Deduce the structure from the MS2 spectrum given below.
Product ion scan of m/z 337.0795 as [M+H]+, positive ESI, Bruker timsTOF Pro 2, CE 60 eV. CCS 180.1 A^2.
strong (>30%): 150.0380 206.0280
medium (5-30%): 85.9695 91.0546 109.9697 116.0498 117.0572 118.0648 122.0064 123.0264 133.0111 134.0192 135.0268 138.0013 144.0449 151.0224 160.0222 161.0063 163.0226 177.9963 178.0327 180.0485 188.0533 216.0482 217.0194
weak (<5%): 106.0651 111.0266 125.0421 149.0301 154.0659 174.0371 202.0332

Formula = C14H16N4O2S2
Smiles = CNC(=O)c1c(NC(=O)c2snnc2C)sc2c1CCCC2
